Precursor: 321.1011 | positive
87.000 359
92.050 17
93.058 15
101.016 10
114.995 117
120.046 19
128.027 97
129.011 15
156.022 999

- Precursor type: [M+H]+
- Mass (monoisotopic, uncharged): 320.0928
- Formulas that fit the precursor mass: C12H18FN2O5P (+0.3 ppm), C11H14F2N4O5 (+1.9 ppm), C16H17ClN2O3 (+3.3 ppm), C10H15F2N6O2P (-7.5 ppm), C8H18F2N4O5S (-8.7 ppm); 72 CHNOPSFCl formulas within 10 ppm
- What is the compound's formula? C16H17ClN2O3
- Structure, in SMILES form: COc1ncc(CN2CC(CO)Oc3ccccc32)cc1Cl
- MS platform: Bruker timsTOF Pro 2
- CE: 40 eV
- Collision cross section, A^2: 173.5
